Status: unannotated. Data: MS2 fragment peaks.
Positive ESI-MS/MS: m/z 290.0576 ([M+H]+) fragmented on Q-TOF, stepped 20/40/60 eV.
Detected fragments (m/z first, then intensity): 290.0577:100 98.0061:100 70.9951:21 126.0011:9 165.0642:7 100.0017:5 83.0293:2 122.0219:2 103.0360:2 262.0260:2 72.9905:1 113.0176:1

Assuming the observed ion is [M+H]+, M is 290.0576 - 1.0073 = 289.0503 Da.
Of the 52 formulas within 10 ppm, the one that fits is C11H10F3N3OS (+2.3 ppm, RDBE 7).
Consistent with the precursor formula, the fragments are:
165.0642 C6H8F3N2+, loss of C5H3NOS
98.0061 C4H4NS+, loss of C7H7F3N2O
Structure: C(F)(F)(F)C1(c2noc(Cc3cscn3)n2)CCC1 (C11H10F3N3OS).
